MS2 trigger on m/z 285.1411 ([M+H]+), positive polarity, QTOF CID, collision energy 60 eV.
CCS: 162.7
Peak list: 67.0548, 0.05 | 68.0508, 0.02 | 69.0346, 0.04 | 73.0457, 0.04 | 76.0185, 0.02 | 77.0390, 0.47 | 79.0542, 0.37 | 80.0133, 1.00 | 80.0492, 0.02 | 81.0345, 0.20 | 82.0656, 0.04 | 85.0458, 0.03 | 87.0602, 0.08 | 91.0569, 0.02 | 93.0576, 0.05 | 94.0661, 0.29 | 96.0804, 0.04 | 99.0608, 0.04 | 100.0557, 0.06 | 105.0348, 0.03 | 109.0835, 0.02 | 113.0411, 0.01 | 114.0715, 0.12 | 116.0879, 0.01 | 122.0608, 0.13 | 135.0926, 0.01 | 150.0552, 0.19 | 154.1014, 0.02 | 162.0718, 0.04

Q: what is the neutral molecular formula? C14H18F2N2O2. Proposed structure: o1nc2c(c1C(=O)N1CCC(F)(F)C(C)C1)CCCC2.
